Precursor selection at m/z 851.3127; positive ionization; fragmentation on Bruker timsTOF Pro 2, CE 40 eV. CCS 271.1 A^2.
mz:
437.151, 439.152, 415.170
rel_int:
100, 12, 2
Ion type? [2M+Na]+
State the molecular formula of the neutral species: C22H26N2O4S
